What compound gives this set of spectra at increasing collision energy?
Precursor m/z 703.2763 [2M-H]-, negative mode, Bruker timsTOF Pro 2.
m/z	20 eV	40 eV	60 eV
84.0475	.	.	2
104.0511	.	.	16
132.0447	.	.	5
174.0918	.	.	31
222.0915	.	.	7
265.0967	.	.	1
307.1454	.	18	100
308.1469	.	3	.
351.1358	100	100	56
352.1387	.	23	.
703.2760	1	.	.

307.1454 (C19H19N2O2-) becomes the base peak at high energy, while 351.1358 (C20H19N2O4-) holds that role at low energy.
Fragments	351.1358 C20H19N2O4-, 307.1454 C19H19N2O2-, 174.0918 C11H12NO-, 104.0511 C7H6N-
Formula	C20H20N2O4
Smiles	O=C(O)c1cccc(CNC(=O)c2cccc(CN3CCCC3=O)c2)c1
